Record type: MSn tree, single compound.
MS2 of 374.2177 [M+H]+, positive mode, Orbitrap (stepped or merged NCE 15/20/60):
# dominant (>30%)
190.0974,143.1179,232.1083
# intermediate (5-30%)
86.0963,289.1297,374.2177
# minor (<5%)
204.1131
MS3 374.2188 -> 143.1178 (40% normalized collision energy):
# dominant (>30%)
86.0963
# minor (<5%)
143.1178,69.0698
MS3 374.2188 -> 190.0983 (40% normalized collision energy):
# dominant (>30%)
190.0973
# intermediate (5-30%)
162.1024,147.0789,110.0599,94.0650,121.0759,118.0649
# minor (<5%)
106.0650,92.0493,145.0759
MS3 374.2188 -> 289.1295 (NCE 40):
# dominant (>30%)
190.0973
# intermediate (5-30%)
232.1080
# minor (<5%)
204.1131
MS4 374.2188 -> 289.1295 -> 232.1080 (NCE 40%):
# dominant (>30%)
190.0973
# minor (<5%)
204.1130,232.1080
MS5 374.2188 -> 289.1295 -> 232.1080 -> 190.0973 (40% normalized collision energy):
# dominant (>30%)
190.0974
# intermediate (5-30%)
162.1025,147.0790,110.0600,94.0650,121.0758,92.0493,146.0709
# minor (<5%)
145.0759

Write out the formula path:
C19H28N5O3+ -(C12H13N3O2)-> C7H15N2O+
C19H28N5O3+ -(C9H16N2O2)-> C10H12N3O+
C19H28N5O3+ -(C5H11N)-> C14H17N4O3+ -(C2H3NO)-> C12H14N3O2+ -(C2H2O)-> C10H12N3O+
- From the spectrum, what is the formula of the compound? C19H27N5O3
- Proposed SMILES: Cc1nn(C)c2[nH]c(=O)c(CCC(=O)NCC(=O)N3CCCCC3)c(C)c12
